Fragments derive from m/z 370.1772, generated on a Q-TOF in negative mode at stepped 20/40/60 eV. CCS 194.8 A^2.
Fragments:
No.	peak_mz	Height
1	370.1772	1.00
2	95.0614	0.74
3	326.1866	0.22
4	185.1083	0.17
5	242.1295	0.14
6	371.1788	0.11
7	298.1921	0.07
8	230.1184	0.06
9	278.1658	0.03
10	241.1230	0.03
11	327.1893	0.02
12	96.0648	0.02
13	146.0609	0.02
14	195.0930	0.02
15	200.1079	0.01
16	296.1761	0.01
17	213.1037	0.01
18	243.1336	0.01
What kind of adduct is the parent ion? [M-H]-. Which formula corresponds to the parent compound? C20H25N3O4. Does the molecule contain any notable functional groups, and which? carboxylic acid, amide, benzene ring, pyrazole. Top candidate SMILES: Cc1cc(C)n(Cc2cccc(C(=O)N(CC(=O)O)C3CCOCC3)c2)n1.
